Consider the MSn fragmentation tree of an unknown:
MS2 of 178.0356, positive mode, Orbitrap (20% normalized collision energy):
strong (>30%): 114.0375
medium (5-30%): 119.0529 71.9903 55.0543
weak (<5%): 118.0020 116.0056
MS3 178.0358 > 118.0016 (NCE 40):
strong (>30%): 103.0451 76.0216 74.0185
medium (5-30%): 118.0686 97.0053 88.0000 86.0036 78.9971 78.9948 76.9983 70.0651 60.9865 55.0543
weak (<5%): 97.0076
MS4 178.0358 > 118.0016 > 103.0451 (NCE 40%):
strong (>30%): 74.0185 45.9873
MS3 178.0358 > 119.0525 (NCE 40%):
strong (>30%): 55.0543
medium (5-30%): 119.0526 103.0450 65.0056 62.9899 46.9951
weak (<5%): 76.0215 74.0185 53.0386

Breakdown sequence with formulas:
C6H12NOS2+ -(CHNS)-> C5H11OS+
What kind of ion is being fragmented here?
[M+H]+
Candidate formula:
C6H11NOS2
Compound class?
Organosulfur compounds / Sulfoxides
Q: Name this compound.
4-Methylsulfinylbutyl isothiocyanate
Assigned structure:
C[S+]([O-])CCCCN=C=S
Family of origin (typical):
Brassicaceae
